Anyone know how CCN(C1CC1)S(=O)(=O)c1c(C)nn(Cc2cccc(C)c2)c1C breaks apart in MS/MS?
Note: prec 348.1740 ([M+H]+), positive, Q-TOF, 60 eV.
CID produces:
Peak: 77.039, Intensity: 22 [C6H5+]
Peak: 79.055, Intensity: 20 [C6H7+]
Peak: 103.055, Intensity: 19 [C8H7+]
Peak: 105.070, Intensity: 100 [C8H9+]
CCS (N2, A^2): 182.7
